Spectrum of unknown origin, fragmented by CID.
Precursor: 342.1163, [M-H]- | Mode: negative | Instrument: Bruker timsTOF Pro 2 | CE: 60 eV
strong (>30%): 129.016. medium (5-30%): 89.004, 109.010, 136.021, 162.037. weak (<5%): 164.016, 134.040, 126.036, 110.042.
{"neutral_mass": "343.1231", "precursor_ion": "C16H18F2NO5-", "fragments": "129.016 C6H3F2O-", "formula": "C16H19F2NO5", "rdbe": "7", "groups": "carboxylic acid; amide; benzene ring; morpholine; aryl fluoride", "smiles": "C(Oc1ccc(F)cc1F)(C(=O)N1CCOC(C(=O)O)C1)C(C)C"}
